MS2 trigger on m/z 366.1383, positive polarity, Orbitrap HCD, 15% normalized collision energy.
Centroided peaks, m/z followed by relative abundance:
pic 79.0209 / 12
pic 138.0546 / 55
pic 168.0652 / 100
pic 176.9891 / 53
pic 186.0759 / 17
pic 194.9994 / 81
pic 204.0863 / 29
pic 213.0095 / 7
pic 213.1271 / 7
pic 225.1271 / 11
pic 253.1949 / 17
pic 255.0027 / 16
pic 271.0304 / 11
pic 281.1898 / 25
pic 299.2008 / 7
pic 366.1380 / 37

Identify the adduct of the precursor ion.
[M+H-H2O]+
Formula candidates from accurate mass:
C12H26F4N3O2PS (-0.9 ppm), C15H24ClF2N3O4 (-2.0 ppm), C14H25NO11 (-3.1 ppm); 50 CHNOPSFCl formulas within 5 ppm
Best-fit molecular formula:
C14H25NO11
Formula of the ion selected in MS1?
C14H24NO10+
Major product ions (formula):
204.0863 C8H14NO5+, 168.0652 C8H10NO3+, 138.0546 C7H8NO2+
Which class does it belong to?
Organooxygen compounds
Identified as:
N-acetyllactosamine
Translate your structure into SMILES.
CC(=O)NC1C(O)OC(CO)C(OC2OC(CO)C(O)C(O)C2O)C1O
